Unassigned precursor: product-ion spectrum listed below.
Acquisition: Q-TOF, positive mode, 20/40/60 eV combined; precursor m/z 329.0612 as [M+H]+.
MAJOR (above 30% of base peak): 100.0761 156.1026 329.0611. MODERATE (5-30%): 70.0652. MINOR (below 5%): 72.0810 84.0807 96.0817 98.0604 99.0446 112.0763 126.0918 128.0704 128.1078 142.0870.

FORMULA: C12H17BrN4O2
SMILES: Brc1cnc(NCC23COCCN2CCOC3)nc1
